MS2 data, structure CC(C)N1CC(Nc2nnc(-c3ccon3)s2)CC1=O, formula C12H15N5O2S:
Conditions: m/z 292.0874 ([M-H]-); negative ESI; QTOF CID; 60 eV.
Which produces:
dominant (above 30% of base peak)	68.014 [C3H2NO-]
intermediate (5-30%)	65.997 [C3NO-] 80.012 108.019 134.043
